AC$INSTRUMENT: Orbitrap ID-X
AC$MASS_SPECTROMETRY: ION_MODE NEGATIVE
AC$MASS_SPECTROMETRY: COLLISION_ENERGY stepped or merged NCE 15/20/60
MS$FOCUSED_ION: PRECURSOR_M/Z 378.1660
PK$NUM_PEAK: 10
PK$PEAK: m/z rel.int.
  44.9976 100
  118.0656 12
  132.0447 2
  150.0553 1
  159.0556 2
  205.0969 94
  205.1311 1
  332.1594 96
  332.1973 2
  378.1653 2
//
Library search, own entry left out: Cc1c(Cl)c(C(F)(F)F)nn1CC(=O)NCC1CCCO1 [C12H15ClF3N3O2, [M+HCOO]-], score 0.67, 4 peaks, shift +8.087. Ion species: [M+HCOO]-. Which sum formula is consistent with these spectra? C17H23N3O4. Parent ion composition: C18H24N3O6-. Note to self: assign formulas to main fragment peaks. 332.1594 C17H22N3O4-, 205.0969 C11H13N2O2-, 118.0656 C8H8N-, 44.9976 CHO2-. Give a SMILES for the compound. COC(=O)N1CCc2ccc(NC(=O)NC3CCOCC3)cc2C1.
